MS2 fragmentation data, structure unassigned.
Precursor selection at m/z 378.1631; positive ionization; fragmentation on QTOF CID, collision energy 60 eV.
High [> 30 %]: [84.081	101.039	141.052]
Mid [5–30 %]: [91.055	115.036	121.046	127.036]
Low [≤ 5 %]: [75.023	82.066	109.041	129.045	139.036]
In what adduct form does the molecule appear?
[M+H]+
Which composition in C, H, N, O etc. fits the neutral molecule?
C19H21F2N3O3
Enter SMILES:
Cc1c(C(=O)O)cnn1C1CCN(C(=O)CCc2cccc(F)c2F)CC1
